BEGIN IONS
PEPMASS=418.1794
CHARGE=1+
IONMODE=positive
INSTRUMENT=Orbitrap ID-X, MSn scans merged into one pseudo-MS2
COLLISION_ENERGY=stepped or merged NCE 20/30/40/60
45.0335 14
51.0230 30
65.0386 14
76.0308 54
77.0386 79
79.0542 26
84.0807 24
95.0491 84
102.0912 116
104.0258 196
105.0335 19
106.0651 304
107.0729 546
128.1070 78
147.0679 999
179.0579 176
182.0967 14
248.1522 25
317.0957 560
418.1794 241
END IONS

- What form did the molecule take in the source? [M+H]+
- What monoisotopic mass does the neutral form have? 417.1722
- Which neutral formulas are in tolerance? C21H27N3O4S (-0.2 ppm), C21H25ClFN5O (-2.5 ppm), C15H30Cl2FN5O3 (+2.8 ppm), C27H22F3N (+4.0 ppm); 66 CHNOPSFCl formulas within 5 ppm
- What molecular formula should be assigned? C21H27N3O4S
- For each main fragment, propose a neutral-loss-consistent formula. 317.0957 C16H17N2O3S+; 147.0679 C9H9NO+; 107.0729 C7H9N+; 106.0651 C7H8N+; 104.0258 C7H4O+
- Substructures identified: amide, tertiary amine, aniline nitrogen, sulfonamide, benzene ring, morpholine
- Deduced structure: CC1CN(CCNC(=O)c2cccc(S(=O)(=O)N(C)c3ccccc3)c2)CCO1
